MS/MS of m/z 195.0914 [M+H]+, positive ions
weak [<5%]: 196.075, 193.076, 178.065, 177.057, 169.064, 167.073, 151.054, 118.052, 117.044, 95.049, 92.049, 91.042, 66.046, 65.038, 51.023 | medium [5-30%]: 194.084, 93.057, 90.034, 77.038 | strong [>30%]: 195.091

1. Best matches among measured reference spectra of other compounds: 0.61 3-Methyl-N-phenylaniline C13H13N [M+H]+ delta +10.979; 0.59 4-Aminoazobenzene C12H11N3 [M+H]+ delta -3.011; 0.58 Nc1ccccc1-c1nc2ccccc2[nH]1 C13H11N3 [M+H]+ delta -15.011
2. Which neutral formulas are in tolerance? C13H10N2 (-1.4 ppm), C5H14N4O2S (+1.9 ppm)
3. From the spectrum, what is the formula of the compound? C13H10N2
4. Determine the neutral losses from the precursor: H3N (ammonia) to 178.065
5. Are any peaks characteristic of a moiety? 77.038 = phenyl
6. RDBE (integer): 10
7. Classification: Organoheterocyclic compounds > Quinolines and derivatives > Benzoquinolines
8. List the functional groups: benzene ring, pyridine
9. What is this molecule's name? aminacrine
10. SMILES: c1(N)c2ccccc2nc2ccccc12
11. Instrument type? Orbitrap ID-X
12. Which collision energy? NCE 20/60/75 merged
